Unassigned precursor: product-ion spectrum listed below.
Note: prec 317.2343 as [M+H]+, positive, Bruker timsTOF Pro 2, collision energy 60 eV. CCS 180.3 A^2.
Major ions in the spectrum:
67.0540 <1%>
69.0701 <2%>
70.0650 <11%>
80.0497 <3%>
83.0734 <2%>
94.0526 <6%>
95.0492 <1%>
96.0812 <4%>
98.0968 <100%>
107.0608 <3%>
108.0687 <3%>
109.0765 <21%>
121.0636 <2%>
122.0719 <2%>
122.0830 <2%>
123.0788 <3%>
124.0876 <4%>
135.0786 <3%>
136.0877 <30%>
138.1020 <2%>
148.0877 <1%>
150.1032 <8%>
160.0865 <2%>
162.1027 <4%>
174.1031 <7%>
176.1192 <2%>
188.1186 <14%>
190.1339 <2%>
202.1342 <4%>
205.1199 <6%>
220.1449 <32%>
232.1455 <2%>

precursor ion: C18H29N4O+
fragments: 220.1449 C12H18N3O+, 136.0877 C7H10N3+, 98.0968 C6H12N+
diagnostic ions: 70.0650 = pyrrolinium (proline/pyrrolidine immonium)
formula: C18H28N4O
rdbe: 7
smiles: CCc1cc(N2CC3COCC3(CN3CCCCC3)C2)ncn1
